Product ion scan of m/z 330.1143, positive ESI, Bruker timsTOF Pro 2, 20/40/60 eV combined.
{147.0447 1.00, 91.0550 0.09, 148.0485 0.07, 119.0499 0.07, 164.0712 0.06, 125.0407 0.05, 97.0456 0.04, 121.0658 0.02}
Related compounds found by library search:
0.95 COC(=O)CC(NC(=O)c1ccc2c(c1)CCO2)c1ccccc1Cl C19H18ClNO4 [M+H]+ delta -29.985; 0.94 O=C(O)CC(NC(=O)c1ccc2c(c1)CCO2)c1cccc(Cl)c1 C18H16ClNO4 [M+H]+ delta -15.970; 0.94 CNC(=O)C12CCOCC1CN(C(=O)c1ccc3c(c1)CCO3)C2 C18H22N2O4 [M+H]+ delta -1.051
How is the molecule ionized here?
[M+H]+
Best-fit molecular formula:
C18H16FNO4
Anyone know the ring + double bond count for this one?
11
Compound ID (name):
3-[(2,3-dihydro-1-benzofuran-5-yl)formamido]-3-(4-fluorophenyl)propanoic acid
Q: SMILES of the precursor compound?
O=C(O)CC(NC(=O)c1ccc2c(c1)CCO2)c1ccc(F)cc1
